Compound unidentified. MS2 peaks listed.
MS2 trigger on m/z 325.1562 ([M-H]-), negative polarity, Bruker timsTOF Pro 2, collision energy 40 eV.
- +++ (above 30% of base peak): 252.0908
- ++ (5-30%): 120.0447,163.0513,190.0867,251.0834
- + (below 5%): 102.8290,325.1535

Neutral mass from [M-H]-: 325.1562 + 1.0073 = 326.1635 Da.
Even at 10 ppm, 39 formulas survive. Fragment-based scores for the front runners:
C12H22N8OS -0.8 ppm, 99%
C19H22N2O3 +1.3 ppm, 99%
C14H23ClN6O +4.0 ppm, 99%
C15H18N8O +9.6 ppm, 99%
Peak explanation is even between C19H22N2O3 and C15H18N8O. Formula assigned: C19H22N2O3 (+1.3 ppm, RDBE 10).
What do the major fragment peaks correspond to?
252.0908 C15H12N2O2-, loss of C4H9O
251.0834 C15H11N2O2-, loss of C4H10O
190.0867 C11H12NO2-, loss of C8H9NO
163.0513 C8H7N2O2-, loss of C11H14O
120.0447 C7H6NO-, loss of C12H15NO2
Rough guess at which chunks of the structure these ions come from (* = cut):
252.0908 *C(NC(=O)c1ccc(C(N)=O)cc1)c1ccccc1
251.0834 *C(NC(=O)c1ccc(C(N)=O)cc1)c1ccccc1
163.0513 *NC(=O)c1ccc(C(N)=O)cc1
120.0447 *c1ccc(C(N)=O)cc1
The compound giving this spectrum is N1-(3-hydroxy-2,2-dimethyl-1-phenylpropyl)benzene-1,4-dicarboxamide, C19H22N2O3, SMILES CC(C)(CO)C(NC(=O)c1ccc(C(N)=O)cc1)c1ccccc1.
